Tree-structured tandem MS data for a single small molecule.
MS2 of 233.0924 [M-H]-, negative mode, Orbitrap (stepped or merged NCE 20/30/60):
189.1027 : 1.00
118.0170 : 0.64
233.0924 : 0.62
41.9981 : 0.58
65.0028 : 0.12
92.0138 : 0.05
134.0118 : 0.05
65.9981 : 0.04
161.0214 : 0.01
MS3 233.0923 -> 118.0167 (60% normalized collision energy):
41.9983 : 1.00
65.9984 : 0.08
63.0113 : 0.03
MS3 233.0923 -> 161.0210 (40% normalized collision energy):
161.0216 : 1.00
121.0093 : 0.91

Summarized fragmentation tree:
C12H13N2O3- -(C6H11O2)-> C6H2N2O-
formula	C12H14N2O3
smiles	CC(C)(C)Cc1noc2ncc(C(=O)O)cc12
